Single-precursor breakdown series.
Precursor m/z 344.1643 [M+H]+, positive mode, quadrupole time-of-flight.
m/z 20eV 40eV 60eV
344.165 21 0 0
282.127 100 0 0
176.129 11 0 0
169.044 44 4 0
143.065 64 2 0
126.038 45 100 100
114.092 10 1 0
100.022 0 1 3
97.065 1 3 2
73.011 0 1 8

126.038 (C6H8NS+) becomes the base peak at high energy, while 282.127 (C13H20N3O2S+) holds that role at low energy.
{"fragments": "282.127 C13H20N3O2S+, 176.129 C8H18NO3+, 169.044 C7H9N2OS+, 143.065 C6H11N2S+, 126.038 C6H8NS+, 114.092 C6H12NO+", "formula": "C15H25N3O4S", "smiles": "N(CC1(OCCO)CCOCC1)C(=O)NC(C)c1nc(C)cs1"}
